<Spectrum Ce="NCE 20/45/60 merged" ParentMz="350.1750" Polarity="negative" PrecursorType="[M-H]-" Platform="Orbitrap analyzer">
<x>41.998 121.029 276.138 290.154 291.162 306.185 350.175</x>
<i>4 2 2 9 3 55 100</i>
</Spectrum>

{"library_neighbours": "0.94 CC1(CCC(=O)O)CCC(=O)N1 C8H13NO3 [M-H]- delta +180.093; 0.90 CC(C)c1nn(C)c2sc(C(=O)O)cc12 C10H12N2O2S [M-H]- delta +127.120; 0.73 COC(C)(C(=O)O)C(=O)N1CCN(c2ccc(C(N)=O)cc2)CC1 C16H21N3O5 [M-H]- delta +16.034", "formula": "C22H25NO3", "neutral_losses": "CO2 (carbon dioxide) to 306.185", "smiles": "OC(=O)c1ccc(C(=O)Nc2ccc3c(c2)C(C)(C)CCC3(C)C)cc1", "name": "Tamibarotene"}
